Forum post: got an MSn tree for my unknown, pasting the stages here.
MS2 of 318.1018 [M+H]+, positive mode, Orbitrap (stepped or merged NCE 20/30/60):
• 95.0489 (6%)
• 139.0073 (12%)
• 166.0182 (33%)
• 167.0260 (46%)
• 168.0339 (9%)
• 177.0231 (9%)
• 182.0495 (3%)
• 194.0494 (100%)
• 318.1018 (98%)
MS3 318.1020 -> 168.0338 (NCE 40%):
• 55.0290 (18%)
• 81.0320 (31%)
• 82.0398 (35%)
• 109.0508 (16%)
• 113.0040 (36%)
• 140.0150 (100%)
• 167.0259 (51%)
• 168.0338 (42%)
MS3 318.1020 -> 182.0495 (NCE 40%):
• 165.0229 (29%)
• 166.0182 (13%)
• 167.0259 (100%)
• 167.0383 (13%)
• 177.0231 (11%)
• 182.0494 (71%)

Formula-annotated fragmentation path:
C14H16N5O2S+ -(C9H10O2)-> C5H6N5S+
C14H16N5O2S+ -(C8H8O2)-> C6H8N5S+
{"formula": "C14H15N5O2S", "smiles": "COc1ccccc1OCCSc1nc2ncnc(N)c2[nH]1", "name": "8-{[2-(2-methoxyphenoxy)ethyl]thio}-9H-purin-6-amine"}
